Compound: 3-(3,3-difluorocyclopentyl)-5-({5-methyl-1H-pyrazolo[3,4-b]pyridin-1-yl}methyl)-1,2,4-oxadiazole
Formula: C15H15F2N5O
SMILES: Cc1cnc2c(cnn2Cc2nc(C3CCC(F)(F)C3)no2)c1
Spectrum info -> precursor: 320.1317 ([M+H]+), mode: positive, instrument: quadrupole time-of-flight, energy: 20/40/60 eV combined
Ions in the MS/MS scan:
320.1327:40[C15H16F2N5O+] 300.1263:7[C15H15FN5O+] 146.0719:100 145.0638:2 134.0718:7[C7H8N3+] 119.0609:12[C7H7N2+] 118.0623:5 117.0521:6 92.0502:12 91.0548:3 90.0352:2 85.0455:4[C5H6F+]
Ion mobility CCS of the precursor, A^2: 168.5
